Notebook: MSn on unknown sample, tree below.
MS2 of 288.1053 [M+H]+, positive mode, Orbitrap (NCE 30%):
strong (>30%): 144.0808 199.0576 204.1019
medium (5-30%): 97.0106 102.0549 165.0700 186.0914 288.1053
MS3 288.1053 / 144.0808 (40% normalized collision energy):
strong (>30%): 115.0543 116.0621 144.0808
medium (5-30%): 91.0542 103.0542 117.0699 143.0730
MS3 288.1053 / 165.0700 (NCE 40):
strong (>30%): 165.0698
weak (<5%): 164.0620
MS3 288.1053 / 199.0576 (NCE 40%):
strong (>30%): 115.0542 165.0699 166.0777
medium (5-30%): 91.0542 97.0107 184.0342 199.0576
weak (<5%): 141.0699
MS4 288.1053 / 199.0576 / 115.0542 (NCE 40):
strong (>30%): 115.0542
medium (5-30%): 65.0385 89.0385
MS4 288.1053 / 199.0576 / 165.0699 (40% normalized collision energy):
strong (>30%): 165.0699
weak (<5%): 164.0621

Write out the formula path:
C16H18NO2S+, minus C6H8O2S gives C10H10N+
C16H18NO2S+, minus C3H7NO2 gives C13H11S+, minus C4H4S gives C9H7+
C16H18NO2S+, minus C3H7NO2 gives C13H11S+, minus H2S gives C13H9+
FORMULA: C16H17NO2S
SMILES: c1csc(C2c3ccccc3CCN2CCC(=O)O)c1
